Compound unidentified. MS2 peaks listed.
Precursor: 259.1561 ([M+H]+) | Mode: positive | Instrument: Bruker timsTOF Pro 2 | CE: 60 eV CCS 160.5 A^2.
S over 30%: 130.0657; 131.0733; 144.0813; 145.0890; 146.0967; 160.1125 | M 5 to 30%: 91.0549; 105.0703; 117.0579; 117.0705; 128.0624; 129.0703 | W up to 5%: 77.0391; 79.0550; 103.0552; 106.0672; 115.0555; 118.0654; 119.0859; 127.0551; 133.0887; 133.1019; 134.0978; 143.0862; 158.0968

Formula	C14H18N4O
Smiles	Cc1ccc2c(c1C)N(Cc1nc(=O)[nH][nH]1)CCC2
